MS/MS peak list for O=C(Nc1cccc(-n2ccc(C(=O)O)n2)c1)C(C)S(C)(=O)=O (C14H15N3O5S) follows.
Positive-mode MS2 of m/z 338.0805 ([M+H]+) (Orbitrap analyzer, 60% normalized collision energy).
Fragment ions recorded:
mz,abundance [%],label
198.0660,100,C11H8N3O+
184.0867,97,C11H10N3+
212.0817,50,C12H10N3O+
164.0705,39,
173.0709,34,C10H9N2O+
171.0552,32,C10H7N2O+
170.0712,24,C10H8N3+
146.0599,18,C9H8NO+
171.0916,16,
145.0759,12,C9H9N2+
204.0766,11,C10H10N3O2+
123.0552,9,
95.0238,9,C4H3N2O+
158.0837,9,
118.0649,9,C8H8N+
185.0949,6,
